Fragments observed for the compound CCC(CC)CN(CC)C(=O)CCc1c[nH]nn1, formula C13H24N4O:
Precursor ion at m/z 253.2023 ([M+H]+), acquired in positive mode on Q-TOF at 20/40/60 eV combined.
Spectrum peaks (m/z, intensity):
strong (>30%): 253.2028 [C13H25N4O+] 130.1593 [C8H20N+] 124.0510 [C5H6N3O+]
medium (5-30%): 225.1967 141.1029
weak (<5%): 96.0449 [C5H6NO+] 85.1019 [C6H13+] 68.0503 [C4H6N+]
Collision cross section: 163.7
